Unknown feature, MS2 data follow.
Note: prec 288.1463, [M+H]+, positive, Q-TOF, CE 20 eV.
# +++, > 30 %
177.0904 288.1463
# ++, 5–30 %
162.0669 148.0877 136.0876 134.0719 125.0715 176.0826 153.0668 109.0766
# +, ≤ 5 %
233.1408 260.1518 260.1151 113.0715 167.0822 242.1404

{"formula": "C14H17N5O2", "smiles": "n1cc(-c2cc(COc3cnn(CC)c3)on2)c(C)n1C", "name": "3-(1,5-dimethyl-1H-pyrazol-4-yl)-5-{[(1-ethyl-1H-pyrazol-4-yl)oxy]methyl}-1,2-oxazole"}
